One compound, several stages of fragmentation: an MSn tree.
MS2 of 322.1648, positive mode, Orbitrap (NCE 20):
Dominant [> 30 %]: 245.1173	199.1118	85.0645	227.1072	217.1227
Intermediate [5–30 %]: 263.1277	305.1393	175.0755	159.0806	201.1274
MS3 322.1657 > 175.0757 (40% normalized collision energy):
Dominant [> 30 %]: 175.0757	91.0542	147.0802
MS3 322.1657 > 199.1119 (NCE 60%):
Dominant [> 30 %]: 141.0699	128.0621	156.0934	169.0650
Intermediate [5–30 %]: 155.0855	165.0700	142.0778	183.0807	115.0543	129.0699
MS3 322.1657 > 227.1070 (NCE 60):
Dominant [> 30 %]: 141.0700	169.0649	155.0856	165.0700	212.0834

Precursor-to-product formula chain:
C17H24NO5+ -(C6H13NO3)-> C11H11O2+
C17H24NO5+ -(C3H9NO4)-> C14H15O+
C17H24NO5+ -(C2H9NO3)-> C15H15O2+
- State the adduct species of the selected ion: [M+NH4]+
- Top-ranked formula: C17H20O5
- Any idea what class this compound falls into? Naphthofurans
- Common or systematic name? 1,10-Epoxydecompositin
- Candidate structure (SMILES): CC(=O)OC1c2c(C)coc2C(=O)C23OC2CCC(C)C13C
